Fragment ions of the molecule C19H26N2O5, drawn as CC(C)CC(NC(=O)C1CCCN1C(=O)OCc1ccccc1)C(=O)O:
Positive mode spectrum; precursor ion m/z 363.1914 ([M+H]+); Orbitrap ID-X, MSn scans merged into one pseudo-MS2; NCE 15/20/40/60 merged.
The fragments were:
(91.054 100), (160.112 30), (319.202 21), (65.039 19), (70.065 13), (222.149 4)
